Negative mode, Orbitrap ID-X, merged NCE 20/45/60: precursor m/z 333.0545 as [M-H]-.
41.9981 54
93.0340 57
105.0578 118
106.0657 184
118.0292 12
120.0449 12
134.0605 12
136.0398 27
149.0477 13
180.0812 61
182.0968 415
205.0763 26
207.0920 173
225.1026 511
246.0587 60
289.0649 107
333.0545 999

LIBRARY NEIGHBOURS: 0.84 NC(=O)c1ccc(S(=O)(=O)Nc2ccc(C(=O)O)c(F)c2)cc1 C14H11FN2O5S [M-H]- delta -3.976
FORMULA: C15H14N2O5S
FRAGMENTS: 289.0649 C14H13N2O3S-, 246.0587 C13H12NO2S-, 106.0657 C7H8N-, 105.0578 C7H7N-, 93.0340 C6H5O-
NEUTRAL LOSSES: CO2 (carbon dioxide) to 289.0649
DIAGNOSTIC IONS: 41.9981 = cyanate
GROUPS: carboxylic acid, amide, aniline nitrogen, sulfonamide, benzene ring
SMILES: Cc1cc(NS(=O)(=O)c2ccc(C(N)=O)cc2)ccc1C(=O)O
